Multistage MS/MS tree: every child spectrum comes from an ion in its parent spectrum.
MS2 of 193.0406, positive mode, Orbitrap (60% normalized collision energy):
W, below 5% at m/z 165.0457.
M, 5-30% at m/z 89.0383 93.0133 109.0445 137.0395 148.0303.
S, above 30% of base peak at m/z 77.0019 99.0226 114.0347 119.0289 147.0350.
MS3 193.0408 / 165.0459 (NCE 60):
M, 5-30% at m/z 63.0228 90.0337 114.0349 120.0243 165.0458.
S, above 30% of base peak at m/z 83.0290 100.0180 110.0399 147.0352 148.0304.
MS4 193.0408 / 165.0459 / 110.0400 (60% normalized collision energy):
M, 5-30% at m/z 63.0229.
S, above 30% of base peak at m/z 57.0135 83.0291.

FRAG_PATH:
C9H6FN2O2+, minus CO gives C8H6FN2O+, minus C2HNO gives C6H5FN+
{"adduct": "[M+H]+", "formula": "C9H5FN2O2", "smiles": "O=C(O)c1cc2ccc(F)cc2nn1"}
